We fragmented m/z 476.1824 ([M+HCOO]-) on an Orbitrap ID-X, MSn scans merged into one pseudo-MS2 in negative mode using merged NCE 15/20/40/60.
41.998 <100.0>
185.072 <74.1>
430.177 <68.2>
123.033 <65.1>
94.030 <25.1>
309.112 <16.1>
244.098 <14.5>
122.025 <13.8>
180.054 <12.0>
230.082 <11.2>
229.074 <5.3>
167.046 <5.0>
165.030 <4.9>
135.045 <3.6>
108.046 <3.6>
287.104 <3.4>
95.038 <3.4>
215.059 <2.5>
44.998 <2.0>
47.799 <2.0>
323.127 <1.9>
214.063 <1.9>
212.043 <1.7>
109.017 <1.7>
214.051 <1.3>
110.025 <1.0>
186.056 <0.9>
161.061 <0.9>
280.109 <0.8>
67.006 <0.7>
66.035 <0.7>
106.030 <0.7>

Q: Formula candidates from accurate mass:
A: C23H27F2N3OS (-0.2 ppm), C22H29ClF3NO2 (+0.7 ppm), C25H25N3O4 (-0.7 ppm), C22H32ClF2NOS (-4.5 ppm); 72 CHNOPSFCl formulas within 5 ppm
Q: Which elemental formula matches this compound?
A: C25H25N3O4
Q: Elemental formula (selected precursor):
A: C26H26N3O6-
Q: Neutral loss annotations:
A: CH2O2 (formic acid from the adduct) to 430.177
Q: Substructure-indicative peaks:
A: 41.998 = cyanate
Q: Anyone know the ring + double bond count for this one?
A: 15
Q: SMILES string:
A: c1c(OCc2cccc(OC)c2)c(=O)cc(C(=O)NCCc2c[nH]c3ccccc23)n1C
